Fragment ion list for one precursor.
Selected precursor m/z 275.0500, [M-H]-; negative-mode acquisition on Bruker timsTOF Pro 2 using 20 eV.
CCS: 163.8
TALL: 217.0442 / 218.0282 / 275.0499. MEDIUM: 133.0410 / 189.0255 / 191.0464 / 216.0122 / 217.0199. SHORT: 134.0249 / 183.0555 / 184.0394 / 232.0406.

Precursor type [M-H]-; M(neutral) = 275.0500 + 1.0073 = 276.0573 Da.
With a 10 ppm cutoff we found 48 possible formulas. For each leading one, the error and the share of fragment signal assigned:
C6H18ClN4O2PS -1.4 ppm, 96%
C13H12N2O3S +1.5 ppm, 99%
C8H13ClN6OS +4.6 ppm, 97%
C7H13N6O2PS +5.2 ppm, 99%
C10H10F2N2O5 +5.4 ppm, 96%
Tie-break: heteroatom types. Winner C13H12N2O3S (+1.5 ppm, RDBE 9); runner-up C7H13N6O2PS needs more element kinds.
Fragment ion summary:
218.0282 C11H8NO2S-, loss of C2H3NO
217.0199 C11H7NO2S-, loss of C2H4NO
216.0122 C11H6NO2S-, loss of C2H5NO
191.0464 C9H7N2O3-, loss of C4H4S
189.0255 C10H7NOS-, loss of C3H4NO2
134.0249 C7H4NO2-, loss of C6H7NOS
Confirmed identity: N-[3-(carbamoylmethoxy)phenyl]thiophene-3-carboxamide, C13H12N2O3S, NC(=O)COc1cccc(NC(=O)c2ccsc2)c1
